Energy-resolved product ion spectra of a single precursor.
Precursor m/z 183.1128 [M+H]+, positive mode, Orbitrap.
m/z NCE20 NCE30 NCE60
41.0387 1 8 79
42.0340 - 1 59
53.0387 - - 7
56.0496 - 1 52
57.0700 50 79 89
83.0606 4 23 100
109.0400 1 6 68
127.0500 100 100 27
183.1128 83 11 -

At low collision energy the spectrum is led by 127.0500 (C5H7N2O2+); at high energy, 83.0606 (C4H7N2+) takes over.
What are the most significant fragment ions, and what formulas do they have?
127.0500 C5H7N2O2+; 109.0400 C5H5N2O+; 83.0606 C4H7N2+; 57.0700 C4H9+; 41.0387 C3H5+
Composition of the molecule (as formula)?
C9H14N2O2
Canonical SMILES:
Cc1c(C(=O)O)cnn1CC(C)C
